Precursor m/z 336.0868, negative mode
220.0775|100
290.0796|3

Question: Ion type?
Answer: [M+HCOO]-
Question: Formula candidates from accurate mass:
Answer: C12H14N5O2P (+0.3 ppm), C13H13F4NO2 (+1.2 ppm), C8H11F2N7O3 (-1.9 ppm), C8H14ClF4N5 (+4.2 ppm), C13H19ClFNOS (+9.0 ppm); 41 CHNOPSFCl formulas within 10 ppm
Question: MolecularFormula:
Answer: C13H13F4NO2
Question: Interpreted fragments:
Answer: 220.0775 C12H11FNO2-
Question: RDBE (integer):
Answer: 6
Question: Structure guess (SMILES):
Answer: Cc1ccc(F)cc1C(=O)N1CCC(O)(C(F)(F)F)C1
Question: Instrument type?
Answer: Bruker timsTOF Pro 2
Question: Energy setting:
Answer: 20 eV
Question: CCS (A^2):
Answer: 175.3
